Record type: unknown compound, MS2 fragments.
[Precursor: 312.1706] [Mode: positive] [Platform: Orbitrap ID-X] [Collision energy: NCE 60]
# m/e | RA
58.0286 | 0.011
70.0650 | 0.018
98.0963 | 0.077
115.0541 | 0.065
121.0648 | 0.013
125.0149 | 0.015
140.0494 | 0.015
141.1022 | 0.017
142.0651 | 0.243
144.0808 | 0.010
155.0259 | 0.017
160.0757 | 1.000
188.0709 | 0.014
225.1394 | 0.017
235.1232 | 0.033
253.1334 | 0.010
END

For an [M+H]+ ion, the uncharged species has mass 312.1706 - 1.0073 = 311.1633 Da.
My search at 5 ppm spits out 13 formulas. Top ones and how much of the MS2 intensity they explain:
C18H21N3O2 -0.2 ppm, 98%
C9H23FN7O2P -0.5 ppm, 93%
C8H19F2N9O2 +1.1 ppm, 97%
C11H18FN9O +4.8 ppm, 97%
Tie-break: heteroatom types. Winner C18H21N3O2 (-0.2 ppm, RDBE 10); runner-up C8H19F2N9O2 needs more element kinds.
Which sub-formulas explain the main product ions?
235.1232 C16H15N2+, loss of C2H7NO2
142.0651 C10H8N+, loss of C8H14N2O2
98.0963 C6H12N+, loss of C12H10N2O2
Bond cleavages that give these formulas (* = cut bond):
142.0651 *c1cc(C)c2ccccc2n1
ID: CNC(=O)C1(NC(=O)c2cc(C)c3ccccc3n2)CCCC1  FORMULA: C18H21N3O2
